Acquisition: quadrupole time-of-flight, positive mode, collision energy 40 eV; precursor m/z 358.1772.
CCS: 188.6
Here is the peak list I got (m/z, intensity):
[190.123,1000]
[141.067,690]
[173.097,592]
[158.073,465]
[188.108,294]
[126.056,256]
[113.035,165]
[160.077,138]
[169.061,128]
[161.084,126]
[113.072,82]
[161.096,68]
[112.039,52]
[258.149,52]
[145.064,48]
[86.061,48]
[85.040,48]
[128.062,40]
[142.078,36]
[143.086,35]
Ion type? [M+H]+. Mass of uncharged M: 357.1689. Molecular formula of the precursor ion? C19H24N3O4+. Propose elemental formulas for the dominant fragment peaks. 190.123 C12H16NO+; 188.108 C12H14NO+; 173.097 C12H13O+; 158.073 C9H8N3+; 141.067 C6H9N2O2+. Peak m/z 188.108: C12H14NO+. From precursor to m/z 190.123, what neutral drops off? C7H8N2O3. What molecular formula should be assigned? C19H23N3O4. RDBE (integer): 10. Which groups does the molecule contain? amide, imide, methoxy, urea, benzene ring. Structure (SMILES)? COc1ccc2c(c1)C1(CC1)CN(C(=O)CCCN1C(=O)CNC1=O)C2.
